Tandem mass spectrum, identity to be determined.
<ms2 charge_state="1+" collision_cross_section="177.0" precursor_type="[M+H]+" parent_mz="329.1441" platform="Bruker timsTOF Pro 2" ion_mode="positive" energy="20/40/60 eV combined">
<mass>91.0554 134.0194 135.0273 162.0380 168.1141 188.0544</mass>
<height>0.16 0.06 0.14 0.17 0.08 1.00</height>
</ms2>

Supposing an [M+H]+ ion, M works out to 329.1441 - 1.0073 = 328.1368 Da.
formula_candidates=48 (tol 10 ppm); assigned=C17H20N4OS; error=+3.2 ppm; rdbe=10
MS2 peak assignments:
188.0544 C11H10NS+, loss of C6H11N3O
168.1141 C8H14N3O+, loss of C9H7NS
162.0380 C9H8NS+, loss of C8H13N3O
Fragment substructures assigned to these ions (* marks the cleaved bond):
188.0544 *C(C)c1nc(-c2ccccc2)cs1
168.1141 *C(C)NCc1noc(C(C)C)n1
162.0380 *c1nc(-c2ccccc2)cs1
In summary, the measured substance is C(C)(NCc1noc(C(C)C)n1)c1nc(-c2ccccc2)cs1, of composition C17H20N4OS.
